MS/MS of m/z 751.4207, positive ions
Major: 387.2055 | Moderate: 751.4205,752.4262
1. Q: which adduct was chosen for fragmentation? [2M+Na]+
2. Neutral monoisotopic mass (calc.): 364.2151
3. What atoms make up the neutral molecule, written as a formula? C23H28N2O2
4. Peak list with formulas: 387.2055 C23H28N2NaO2+
5. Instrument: Bruker timsTOF Pro 2
6. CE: 20 eV
7. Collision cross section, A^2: 289.3
